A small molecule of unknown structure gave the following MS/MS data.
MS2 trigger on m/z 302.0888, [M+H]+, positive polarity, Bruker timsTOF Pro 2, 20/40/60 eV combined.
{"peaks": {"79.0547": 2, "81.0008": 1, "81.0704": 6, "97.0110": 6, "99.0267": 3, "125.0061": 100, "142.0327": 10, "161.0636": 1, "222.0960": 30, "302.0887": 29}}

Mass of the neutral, [M+H]+ basis: 302.0888 - 1.0073 = 301.0815 Da
Q: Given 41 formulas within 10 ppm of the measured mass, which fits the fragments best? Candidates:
C13H19NO3S2 +2.9 ppm, 100%
C11H16FN5S2 -5.3 ppm, 100%
C8H11F4N5O3 +5.7 ppm, 100%
C11H10F3N5O2 +9.5 ppm, 100%
Tied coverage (C13H19NO3S2 / C11H16FN5S2). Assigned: C13H19NO3S2 | +2.9 ppm | RDBE 5
Observed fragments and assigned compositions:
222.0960 C12H16NOS+, loss of CH4O2S
142.0327 C6H8NOS+, loss of C7H12O2S
125.0061 C6H5OS+, loss of C7H15NO2S
99.0267 C5H7S+, loss of C8H13NO3S
97.0110 C5H5S+, loss of C8H15NO3S
81.0704 C6H9+, loss of C7H11NO3S2
Annotated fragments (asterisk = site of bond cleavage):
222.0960 *C1CCCC(NC(=O)c2sccc2C)C1
142.0327 *NC(=O)c1sccc1C
125.0061 *C(=O)c1sccc1C
99.0267 *c1sccc1C
Assigned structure Cc1ccsc1C(=O)NC1CCCC(S(C)(=O)=O)C1; molecular formula C13H19NO3S2.
